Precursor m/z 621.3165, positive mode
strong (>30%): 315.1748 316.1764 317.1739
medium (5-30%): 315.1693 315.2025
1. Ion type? [2M+Na]+
2. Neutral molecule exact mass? 299.1634
3. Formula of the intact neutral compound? C17H21N3O2
4. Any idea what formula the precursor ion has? C34H42N6NaO4+
5. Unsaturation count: 9
6. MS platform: Bruker timsTOF Pro 2
7. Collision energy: 20 eV
8. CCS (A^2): 238.2
